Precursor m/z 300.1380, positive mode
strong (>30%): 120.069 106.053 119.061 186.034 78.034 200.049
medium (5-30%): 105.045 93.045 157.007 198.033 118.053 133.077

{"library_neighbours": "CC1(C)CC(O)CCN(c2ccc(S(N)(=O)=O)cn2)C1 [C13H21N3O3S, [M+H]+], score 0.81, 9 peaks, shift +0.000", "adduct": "[M+H]+", "formula": "C13H21N3O3S", "fragments": "120.069 C7H8N2+, 119.061 C7H7N2+, 106.053 C6H6N2+", "smiles": "CC(C)C1CN(c2ccc(S(N)(=O)=O)cn2)CCCO1", "instrument": "Bruker timsTOF Pro 2", "collision_energy": "60 eV", "ccs": "173.2"}
